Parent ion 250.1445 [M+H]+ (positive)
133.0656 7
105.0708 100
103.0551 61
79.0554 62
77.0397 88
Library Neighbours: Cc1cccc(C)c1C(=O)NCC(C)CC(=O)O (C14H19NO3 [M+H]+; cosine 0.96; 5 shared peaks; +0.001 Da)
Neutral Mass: 249.1365
Candidate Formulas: C14H19NO3 (+2.9 ppm), C12H21F2NS (+3.8 ppm), C9H20ClN5O (+6.4 ppm); 8 CHNOPSFCl formulas within 10 ppm
Formula: C14H19NO3
Fragments: 133.0656 C9H9O+; 105.0708 C8H9+; 103.0551 C8H7+; 77.0397 C6H5+
Smiles: Cc1cc(C)cc(C(=O)NCC2COCC2O)c1
Instrument: Bruker timsTOF Pro 2
Collision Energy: 60 eV
Ccs: 160.1
